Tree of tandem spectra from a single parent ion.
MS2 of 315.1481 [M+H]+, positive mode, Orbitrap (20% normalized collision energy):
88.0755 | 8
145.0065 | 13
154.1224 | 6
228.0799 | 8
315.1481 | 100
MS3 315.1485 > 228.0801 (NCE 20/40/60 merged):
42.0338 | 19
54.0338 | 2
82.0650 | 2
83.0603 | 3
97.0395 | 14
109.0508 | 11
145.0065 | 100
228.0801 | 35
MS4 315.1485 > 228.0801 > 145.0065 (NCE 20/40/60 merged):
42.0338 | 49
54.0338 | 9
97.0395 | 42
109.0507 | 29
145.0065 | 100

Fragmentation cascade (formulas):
C13H23N4O3S+ -(C4H9NO)-> C9H14N3O2S+ -(C5H9N)-> C4H5N2O2S+
Formula: C13H22N4O3S
Smiles: Cn1cc(S(=O)(=O)NCC2(N3CCOCC3)CCC2)cn1
